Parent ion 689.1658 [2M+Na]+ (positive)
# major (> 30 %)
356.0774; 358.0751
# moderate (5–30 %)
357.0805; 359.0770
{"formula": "C16H16ClN3O3", "precursor_ion": "C32H32Cl2N6NaO6+", "rdbe": "10", "instrument": "Bruker timsTOF Pro 2", "collision_energy": "stepped 20/40/60 eV", "ccs": "241.5"}
